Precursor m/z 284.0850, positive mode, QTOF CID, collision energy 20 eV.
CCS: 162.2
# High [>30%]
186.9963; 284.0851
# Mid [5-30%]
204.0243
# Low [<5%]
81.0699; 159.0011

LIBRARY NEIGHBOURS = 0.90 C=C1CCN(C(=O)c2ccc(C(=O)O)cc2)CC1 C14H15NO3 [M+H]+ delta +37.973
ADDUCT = [M+H-H2O]+
NEUTRAL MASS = 301.0881
CANDIDATE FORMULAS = C14H17ClFNO3 (+0.6 ppm), C12H16ClF4NO (+8.7 ppm), C7H20ClN7S2 (-9.1 ppm), C7H11F4N7O2 (-9.1 ppm); 44 CHNOPSFCl formulas within 10 ppm
FORMULA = C14H17ClFNO3
PRECURSOR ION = C14H16ClFNO2+
FRAGMENTS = 186.9963 C8H5ClFO2+
GROUPS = amide; alcohol; methoxy; benzene ring; aryl fluoride; aryl chloride
SMILES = COc1cc(Cl)c(F)c(C(=O)NCC2CCCC2O)c1
NAME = 3-chloro-2-fluoro-N-{[(1S,2R)-2-hydroxycyclopentyl]methyl}-5-methoxybenzamide
